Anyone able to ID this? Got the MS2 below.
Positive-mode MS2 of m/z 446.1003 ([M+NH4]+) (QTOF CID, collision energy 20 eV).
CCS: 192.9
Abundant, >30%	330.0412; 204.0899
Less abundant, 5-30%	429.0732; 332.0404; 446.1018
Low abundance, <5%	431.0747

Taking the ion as [M+NH4]+, the neutral mass is 446.1003 - 18.0338 = 428.0665 Da.
322 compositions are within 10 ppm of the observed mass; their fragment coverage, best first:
C12H19F2N6O3PS2 -0.2 ppm, 100%
C19H11F3N6OS -0.6 ppm, 100%
C16H10ClFN10O2 +0.9 ppm, 100%
C18H15F3N2O5S +2.6 ppm, 100%
Product-ion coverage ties C18H15F3N2O5S with C19H11F3N6OS; formula assigned as C18H15F3N2O5S (+2.6 ppm, RDBE 11).
The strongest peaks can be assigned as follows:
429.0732 C18H16F3N2O5S+, loss of ammonia from the adduct (H3N)
330.0412 C14H11F3NO3S+, loss of C4H8N2O2
Annotation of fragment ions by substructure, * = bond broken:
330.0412 *Cc1ccc(NS(=O)(=O)c2ccccc2OC(F)(F)F)cc1
The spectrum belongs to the C18H15F3N2O5S compound c1cccc(S(=O)(=O)Nc2ccc(CN3C(=O)CCC3=O)cc2)c1OC(F)(F)F.
